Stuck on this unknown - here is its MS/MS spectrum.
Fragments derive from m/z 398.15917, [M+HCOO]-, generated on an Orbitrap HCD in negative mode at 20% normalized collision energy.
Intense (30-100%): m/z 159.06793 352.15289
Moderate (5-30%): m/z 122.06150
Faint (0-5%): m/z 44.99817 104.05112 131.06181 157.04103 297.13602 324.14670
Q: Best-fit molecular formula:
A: C17H19N7O2
Q: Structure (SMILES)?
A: O=C(Cc1ccc(-n2cnnn2)cc1)Nc1cnn(CC2CCCO2)c1
